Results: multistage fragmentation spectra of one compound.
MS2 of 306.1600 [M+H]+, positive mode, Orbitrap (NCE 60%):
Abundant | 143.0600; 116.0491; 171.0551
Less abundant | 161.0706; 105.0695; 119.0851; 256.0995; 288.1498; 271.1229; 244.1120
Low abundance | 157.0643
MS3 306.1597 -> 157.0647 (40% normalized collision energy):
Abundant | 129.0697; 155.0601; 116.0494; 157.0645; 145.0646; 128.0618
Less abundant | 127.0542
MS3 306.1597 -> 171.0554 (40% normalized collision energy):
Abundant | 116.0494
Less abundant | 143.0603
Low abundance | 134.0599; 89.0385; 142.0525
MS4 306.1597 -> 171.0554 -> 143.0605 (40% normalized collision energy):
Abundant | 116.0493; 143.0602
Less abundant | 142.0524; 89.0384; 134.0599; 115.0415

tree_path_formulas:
C19H20N3O+ -(C9H13N)-> C10H7N2O+ -(CO)-> C9H7N2+
{"formula": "C19H19N3O", "smiles": "c1(C(=O)Nc2c(C)cc(C)cc2C)cc2ccccc2nc1N", "name": "2-amino-N-(2,4,6-trimethylphenyl)quinoline-3-carboxamide"}
